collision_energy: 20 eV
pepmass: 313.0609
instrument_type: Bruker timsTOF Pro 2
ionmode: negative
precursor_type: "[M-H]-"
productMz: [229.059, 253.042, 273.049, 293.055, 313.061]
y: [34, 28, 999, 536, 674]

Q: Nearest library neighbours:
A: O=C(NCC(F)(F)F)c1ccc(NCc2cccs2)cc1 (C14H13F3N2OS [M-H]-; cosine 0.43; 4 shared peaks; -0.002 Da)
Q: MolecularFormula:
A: C14H10F4N2O2
Q: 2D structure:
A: O=C(Nc1cccn(CC(F)(F)F)c1=O)c1ccc(F)cc1
Q: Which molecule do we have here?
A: 4-fluoro-N-[2-oxo-1-(2,2,2-trifluoroethyl)-1,2-dihydropyridin-3-yl]benzamide
